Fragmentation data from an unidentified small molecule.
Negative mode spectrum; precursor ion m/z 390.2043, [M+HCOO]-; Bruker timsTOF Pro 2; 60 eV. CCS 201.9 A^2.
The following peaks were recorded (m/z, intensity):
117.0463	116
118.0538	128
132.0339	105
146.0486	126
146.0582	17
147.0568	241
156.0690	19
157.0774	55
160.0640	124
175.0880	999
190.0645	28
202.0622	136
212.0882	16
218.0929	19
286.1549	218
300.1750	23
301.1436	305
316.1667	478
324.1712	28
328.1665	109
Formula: C19H27N3O3
Smiles: CC(C)C1OCCC1CNC(=O)c1ccc2c(c1)NC(=O)CCN2C
